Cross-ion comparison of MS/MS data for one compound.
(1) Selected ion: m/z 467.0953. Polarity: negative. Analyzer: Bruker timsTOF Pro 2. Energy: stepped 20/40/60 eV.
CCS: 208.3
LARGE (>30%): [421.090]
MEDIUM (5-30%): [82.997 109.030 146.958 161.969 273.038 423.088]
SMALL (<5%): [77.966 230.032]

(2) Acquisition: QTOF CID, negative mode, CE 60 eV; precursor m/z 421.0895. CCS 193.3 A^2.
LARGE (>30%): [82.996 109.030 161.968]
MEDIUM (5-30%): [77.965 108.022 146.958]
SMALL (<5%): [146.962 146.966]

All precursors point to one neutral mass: 422.0971 from 467.0953 as [M+HCOO]-; 422.0968 from 421.0895 as [M-H]-.
1. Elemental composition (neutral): C19H22N2O5S2
2. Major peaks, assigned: from the [M-H]- precursor, 161.968 C4H4NO2S2-, 109.030 C6H5O2-, 108.022 C6H4O2-, 82.996 C4H3S-, 77.965 NO2S-
3. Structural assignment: O=C(NCC1COc2ccccc2O1)C1CCN(S(=O)(=O)c2cccs2)CC1
